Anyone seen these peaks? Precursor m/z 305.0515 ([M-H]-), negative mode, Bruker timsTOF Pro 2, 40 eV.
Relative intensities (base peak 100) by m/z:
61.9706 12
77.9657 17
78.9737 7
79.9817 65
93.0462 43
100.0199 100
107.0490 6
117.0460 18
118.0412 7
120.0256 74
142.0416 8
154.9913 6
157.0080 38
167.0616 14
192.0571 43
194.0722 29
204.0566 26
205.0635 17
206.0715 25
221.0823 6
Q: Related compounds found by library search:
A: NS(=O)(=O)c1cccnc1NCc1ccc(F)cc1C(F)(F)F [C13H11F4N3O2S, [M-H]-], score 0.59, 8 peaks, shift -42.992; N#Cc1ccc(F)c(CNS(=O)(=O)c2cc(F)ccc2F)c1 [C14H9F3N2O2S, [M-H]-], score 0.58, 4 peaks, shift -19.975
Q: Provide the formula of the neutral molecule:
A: C13H11FN4O2S
Q: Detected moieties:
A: nitrile, sulfonamide, benzene ring, pyridine, aryl fluoride
Q: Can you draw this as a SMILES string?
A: N#Cc1ccc(CNc2ncccc2S(N)(=O)=O)c(F)c1
